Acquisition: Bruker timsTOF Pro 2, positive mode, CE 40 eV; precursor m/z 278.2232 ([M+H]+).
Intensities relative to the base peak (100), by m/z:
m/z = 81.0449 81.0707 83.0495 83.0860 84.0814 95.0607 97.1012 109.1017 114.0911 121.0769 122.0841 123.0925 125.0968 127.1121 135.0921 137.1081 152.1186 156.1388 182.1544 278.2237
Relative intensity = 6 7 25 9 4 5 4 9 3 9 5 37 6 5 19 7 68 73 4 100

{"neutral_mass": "277.2154", "formula": "C16H27N3O", "smiles": "CC(CC1CCOCC1)NCC1CCc2nccn2C1"}
